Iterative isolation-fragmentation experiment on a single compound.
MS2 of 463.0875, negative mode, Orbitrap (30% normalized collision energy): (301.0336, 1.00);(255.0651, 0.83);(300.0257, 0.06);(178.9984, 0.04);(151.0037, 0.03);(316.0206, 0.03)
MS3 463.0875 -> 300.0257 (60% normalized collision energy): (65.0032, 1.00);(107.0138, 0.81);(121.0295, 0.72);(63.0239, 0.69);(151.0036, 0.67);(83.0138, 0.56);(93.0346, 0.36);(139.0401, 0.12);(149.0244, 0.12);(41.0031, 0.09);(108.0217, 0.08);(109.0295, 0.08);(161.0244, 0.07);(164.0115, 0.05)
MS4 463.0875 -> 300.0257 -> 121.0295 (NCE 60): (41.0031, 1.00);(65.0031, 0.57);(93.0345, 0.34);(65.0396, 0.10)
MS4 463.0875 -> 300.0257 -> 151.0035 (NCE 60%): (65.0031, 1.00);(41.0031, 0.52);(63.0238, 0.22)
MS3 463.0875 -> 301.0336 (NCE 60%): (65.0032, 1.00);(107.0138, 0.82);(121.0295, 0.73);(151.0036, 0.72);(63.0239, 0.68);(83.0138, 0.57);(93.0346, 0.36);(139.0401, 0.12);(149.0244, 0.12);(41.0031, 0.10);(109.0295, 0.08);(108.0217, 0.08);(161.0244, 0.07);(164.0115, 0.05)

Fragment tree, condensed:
C21H19O12- -(C6H11O5)-> C15H8O7- -(C8H3O5)-> C7H5O2-
C21H19O12- -(C6H10O5)-> C15H9O7-
Question: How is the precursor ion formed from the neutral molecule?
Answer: [M-H]-
Question: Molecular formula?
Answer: C21H20O12
Question: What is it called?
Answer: Spiraeoside
Question: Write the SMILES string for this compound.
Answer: O=c1c(O)c(-c2ccc(OC3OC(CO)C(O)C(O)C3O)c(O)c2)oc2cc(O)cc(O)c12
